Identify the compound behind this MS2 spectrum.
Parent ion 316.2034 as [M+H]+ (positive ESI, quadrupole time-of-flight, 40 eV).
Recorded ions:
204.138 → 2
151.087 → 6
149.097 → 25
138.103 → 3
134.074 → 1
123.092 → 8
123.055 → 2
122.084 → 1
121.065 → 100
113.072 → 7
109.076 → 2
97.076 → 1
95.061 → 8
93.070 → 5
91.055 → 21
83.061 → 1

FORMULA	C18H25N3O2
SMILES	COc1ccccc1CC(C)NC1CCOC1c1nccn1C
